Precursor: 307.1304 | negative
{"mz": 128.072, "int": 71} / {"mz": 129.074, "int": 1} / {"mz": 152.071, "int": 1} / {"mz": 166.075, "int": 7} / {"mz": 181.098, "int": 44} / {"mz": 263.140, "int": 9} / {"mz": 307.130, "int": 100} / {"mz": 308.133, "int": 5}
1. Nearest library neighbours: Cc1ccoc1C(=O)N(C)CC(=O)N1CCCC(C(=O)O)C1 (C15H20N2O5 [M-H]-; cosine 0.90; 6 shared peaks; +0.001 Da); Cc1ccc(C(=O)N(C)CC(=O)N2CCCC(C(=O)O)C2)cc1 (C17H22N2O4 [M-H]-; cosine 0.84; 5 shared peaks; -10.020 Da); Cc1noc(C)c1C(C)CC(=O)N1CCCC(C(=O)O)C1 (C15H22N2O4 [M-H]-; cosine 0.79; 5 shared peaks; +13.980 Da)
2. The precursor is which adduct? [M-H]-
3. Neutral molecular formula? C15H20N2O5
4. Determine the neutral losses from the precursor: CO2 (carbon dioxide) to 263.140
5. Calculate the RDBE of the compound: 7
6. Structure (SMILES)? Cc1ccc(C(=O)N(C)CC(=O)N2CCCC(C(=O)O)C2)o1
7. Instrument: Bruker timsTOF Pro 2
8. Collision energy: 20 eV
9. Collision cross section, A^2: 171.2
